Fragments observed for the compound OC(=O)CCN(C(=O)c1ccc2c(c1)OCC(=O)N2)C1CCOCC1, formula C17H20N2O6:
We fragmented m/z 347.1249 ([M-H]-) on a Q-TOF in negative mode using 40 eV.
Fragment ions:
ABUNDANT: 275.105 [C14H15N2O4-],148.041 [C8H6NO2-],106.030 [C6H4NO-]
LESS ABUNDANT: 120.045 [C7H6NO-]
